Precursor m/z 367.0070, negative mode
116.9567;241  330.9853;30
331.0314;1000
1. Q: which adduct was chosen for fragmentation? [M+Cl]-
2. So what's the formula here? C16H13ClN2O2S
3. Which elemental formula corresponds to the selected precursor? C16H13Cl2N2O2S-
4. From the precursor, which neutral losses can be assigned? ClH (hydrogen chloride) to 331.0314
5. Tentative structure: Cc1coc(-c2cc(NC(=O)c3ccc(Cl)s3)ccc2C)n1
6. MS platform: Orbitrap ID-X
7. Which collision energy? NCE 20
